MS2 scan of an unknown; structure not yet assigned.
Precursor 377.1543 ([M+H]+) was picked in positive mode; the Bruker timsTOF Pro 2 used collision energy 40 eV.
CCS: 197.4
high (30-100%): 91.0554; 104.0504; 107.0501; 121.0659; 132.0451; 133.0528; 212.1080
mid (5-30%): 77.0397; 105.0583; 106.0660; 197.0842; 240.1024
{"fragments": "212.1080 C14H14NO+, 133.0528 C8H7NO+, 132.0451 C8H6NO+, 121.0659 C8H9O+, 107.0501 C7H7O+, 106.0660 C7H8N+, 104.0504 C7H6N+, 91.0554 C7H7+", "formula": "C19H24N2O4S", "smiles": "Cc1ccccc1OCC(=O)Nc1ccc(S(=O)(=O)N(C)C(C)C)cc1"}
